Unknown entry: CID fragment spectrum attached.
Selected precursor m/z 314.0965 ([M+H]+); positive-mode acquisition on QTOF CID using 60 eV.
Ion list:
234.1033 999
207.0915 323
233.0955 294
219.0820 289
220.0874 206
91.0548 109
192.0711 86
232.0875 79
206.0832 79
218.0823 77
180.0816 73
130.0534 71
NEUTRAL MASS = 313.0885
PRECURSOR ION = C16H16N3O2S+
FRAGMENTS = 234.1033 C15H12N3+; 233.0955 C15H11N3+; 232.0875 C15H10N3+; 220.0874 C14H10N3+; 91.0548 C7H7+
FORMULA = C16H15N3O2S
RDBE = 11
GROUPS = aniline nitrogen, benzene ring, pyrimidine
SMILES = Cc1cccc(Nc2ncnc3ccc(S(C)(=O)=O)cc23)c1
NAME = 6-methanesulfonyl-N-(3-methylphenyl)quinazolin-4-amine
